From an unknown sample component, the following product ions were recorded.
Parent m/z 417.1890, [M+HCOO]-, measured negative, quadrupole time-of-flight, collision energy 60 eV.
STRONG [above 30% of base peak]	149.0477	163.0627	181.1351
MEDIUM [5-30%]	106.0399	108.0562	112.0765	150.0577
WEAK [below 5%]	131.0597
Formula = C18H24N6O3
Smiles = n1cn(CC(=O)N2CCCC(C(=O)NCC3CC3)C2)c(=O)c2cnn(C)c12
